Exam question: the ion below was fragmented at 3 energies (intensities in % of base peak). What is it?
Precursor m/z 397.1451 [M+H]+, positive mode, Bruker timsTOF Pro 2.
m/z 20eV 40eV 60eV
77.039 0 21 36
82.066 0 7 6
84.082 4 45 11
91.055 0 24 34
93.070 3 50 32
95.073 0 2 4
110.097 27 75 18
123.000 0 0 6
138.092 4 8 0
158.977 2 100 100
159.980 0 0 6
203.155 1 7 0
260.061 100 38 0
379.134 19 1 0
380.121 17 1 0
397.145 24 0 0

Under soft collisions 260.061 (C12H16Cl2NO+) leads; under hard collisions 158.977 (C7H5Cl2+) leads.
Fragments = 380.121 C20H24Cl2NO2+, 379.134 C20H25Cl2N2O+, 260.061 C12H16Cl2NO+, 158.977 C7H5Cl2+, 110.097 C7H12N+, 93.070 C7H9+, 91.055 C7H7+, 84.082 C5H10N+
Formula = C20H26Cl2N2O2
Smiles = Clc1cc(COC2CCN(C(=O)C3(N)CC4(CCC4)C3)CC2)ccc1Cl
